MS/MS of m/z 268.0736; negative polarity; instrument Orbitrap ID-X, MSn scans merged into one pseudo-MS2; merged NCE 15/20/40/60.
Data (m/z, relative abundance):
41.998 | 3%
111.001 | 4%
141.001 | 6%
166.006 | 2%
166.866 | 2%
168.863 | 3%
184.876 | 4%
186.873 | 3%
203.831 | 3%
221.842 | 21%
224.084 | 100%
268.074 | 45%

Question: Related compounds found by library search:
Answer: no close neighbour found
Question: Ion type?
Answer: [M-H]-
Question: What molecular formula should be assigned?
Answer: C13H16ClNO3
Question: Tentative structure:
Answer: O=C(O)c1cc(CNC(=O)C(C)(C)C)ccc1Cl
Question: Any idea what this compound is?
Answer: 2-chloro-5-[(2,2-dimethylpropanamido)methyl]benzoic acid
